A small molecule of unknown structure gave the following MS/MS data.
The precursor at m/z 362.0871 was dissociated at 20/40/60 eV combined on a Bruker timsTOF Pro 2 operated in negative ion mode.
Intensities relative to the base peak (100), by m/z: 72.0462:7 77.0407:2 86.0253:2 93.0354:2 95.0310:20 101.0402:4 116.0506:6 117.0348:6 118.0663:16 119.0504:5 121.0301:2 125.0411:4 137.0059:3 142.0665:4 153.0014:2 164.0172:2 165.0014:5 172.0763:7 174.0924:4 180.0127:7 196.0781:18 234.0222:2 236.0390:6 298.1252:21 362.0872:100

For [M-H]- the neutral molecule weighs 362.0871 + 1.0073 = 363.0944.
106 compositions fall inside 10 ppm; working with C18H18FNO4S (+0.9 ppm; RDBE 10).
Observed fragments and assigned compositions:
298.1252 C18H17FNO2-, loss of sulfur dioxide (O2S)
196.0781 C10H11FNO2-, loss of C8H6O2S
118.0663 C8H8N-, loss of C10H9FO4S
95.0310 C6H4F-, loss of C12H13NO4S
72.0462 C3H6NO-, loss of C15H11FO3S
Suggested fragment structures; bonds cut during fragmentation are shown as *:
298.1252 *CC(NC(=O)C(C)OCc1ccc(F)cc1)c1ccccc1*
196.0781 *NC(=O)C(C)OCc1ccc(F)cc1
95.0310 *c1ccc(F)cc1
72.0462 *NC(=O)C(*)C
Confirmed: CC(OCc1ccc(F)cc1)C(=O)NC1CS(=O)(=O)c2ccccc21 (C18H18FNO4S).
